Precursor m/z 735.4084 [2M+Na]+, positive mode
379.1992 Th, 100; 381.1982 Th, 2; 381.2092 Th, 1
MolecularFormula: C21H28N2O3. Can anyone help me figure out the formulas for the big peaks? 379.1992 C21H28N2NaO3+. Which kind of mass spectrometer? Bruker timsTOF Pro 2. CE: 20/40/60 eV combined. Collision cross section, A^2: 273.4.
